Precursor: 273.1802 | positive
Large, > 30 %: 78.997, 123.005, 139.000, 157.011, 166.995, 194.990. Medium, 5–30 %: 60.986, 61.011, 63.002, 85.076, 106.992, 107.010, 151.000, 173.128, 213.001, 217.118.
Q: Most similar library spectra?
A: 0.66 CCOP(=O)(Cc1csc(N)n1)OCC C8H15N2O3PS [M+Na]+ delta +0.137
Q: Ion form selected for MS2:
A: [M+H]+
Q: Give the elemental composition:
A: C13H24N2O4
Q: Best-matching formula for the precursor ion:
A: C13H25N2O4+
Q: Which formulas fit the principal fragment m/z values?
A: 217.118 C9H17N2O4+; 173.128 C8H17N2O2+
Q: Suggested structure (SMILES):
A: CC(C)(C)OC(=O)N1CCC(CC(N)C(=O)O)CC1
Q: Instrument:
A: Orbitrap ID-X, MSn scans merged into one pseudo-MS2
Q: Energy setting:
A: stepped or merged NCE 15/20/40/60
